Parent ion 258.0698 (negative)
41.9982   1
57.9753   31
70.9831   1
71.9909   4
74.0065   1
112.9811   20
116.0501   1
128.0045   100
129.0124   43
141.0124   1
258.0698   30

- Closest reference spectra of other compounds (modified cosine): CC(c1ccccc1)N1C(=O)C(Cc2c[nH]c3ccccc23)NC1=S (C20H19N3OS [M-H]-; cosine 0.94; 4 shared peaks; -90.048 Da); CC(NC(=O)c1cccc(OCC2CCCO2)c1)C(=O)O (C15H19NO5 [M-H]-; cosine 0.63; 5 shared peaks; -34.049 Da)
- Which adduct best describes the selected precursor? [M-H]-
- Possible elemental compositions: C10H11F2N3O3 (+0.9 ppm), C8H13F4N3S (+1.7 ppm), C13H13N3OS (-3.3 ppm), C7H12F3N3O4 (-3.5 ppm); 11 CHNOPSFCl formulas within 5 ppm
- Deduce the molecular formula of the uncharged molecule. C13H13N3OS
- Main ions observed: 129.0124 C4H5N2OS-, 128.0045 C4H4N2OS-, 112.9811 C3HN2OS-, 71.9909 C2H2NS-, 57.9753 CNS-
- Hydrogen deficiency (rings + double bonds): 9
- Ontology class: Organic acids and derivatives > Carboxylic acids and derivatives > Amino acids, peptides, and analogues
- Annotated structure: [nH]1cc(CC2NC(=S)N(C)C2=O)c2ccccc12
- Name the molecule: Necrostatin-1
- Instrument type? Orbitrap ID-X
- Which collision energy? stepped or merged NCE 20/30/60
